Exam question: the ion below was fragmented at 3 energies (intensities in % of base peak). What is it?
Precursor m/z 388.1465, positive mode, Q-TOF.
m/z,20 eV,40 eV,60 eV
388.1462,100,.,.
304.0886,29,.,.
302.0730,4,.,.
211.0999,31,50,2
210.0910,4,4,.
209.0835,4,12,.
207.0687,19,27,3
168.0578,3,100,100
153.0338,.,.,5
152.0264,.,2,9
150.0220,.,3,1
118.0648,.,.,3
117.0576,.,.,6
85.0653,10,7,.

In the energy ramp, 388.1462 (C17H27ClN3O3S+) starts as the base peak and 168.0578 (C9H11ClN+) ends as it.
Q: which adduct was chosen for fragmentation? [M+H]+. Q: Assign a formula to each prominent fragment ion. 304.0886 C12H19ClN3O2S+, 211.0999 C11H16ClN2+, 209.0835 C11H14ClN2+, 207.0687 C11H12ClN2+, 168.0578 C9H11ClN+. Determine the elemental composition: C17H26ClN3O3S. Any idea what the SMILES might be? Cc1cccc(Cl)c1N1CCN(S(=O)(=O)N(C)C2CCOCC2)CC1.
